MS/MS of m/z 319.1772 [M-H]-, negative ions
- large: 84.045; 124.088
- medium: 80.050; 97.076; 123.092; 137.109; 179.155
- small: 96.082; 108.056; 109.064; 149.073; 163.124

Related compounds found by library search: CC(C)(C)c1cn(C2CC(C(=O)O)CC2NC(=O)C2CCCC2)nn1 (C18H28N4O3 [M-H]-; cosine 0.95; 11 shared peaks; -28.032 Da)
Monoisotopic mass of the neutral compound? 320.1848
What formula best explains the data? C16H24N4O3
PRECURSOR_FORMULA: C16H23N4O3-
Assigned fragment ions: 124.088 C6H10N3-; 84.045 C4H6NO-; 80.050 C5H6N-
Tentative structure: C1(NC(=O)C2CC2)CC(C(=O)O)CC1n1cc(C(C)(C)C)nn1
MS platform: Bruker timsTOF Pro 2
CE: 60 eV
CCS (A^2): 181.0
